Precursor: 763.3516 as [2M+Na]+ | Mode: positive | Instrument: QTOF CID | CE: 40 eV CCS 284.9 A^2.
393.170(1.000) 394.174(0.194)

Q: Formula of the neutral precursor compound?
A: C20H23FN4O2
